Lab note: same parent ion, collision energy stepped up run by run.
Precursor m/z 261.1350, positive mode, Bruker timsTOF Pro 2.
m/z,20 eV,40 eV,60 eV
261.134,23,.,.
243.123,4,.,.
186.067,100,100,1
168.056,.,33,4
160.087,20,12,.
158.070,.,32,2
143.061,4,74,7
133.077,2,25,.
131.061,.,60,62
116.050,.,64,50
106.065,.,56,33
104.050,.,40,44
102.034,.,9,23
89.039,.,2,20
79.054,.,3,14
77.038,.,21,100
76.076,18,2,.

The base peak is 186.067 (C10H8N3O+) when the collision energy is low and 77.038 (C6H5+) when it is high.
The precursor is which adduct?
[M+H]+
Annotated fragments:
186.067 C10H8N3O+, 168.056 C10H6N3+, 160.087 C9H10N3+, 158.070 C9H8N3+, 143.061 C9H7N2+, 79.054 C6H7+, 77.038 C6H5+, 76.076 C3H10NO+
State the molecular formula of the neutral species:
C13H16N4O2
Candidate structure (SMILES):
O=C(NCCCO)Nc1cnn(-c2ccccc2)c1
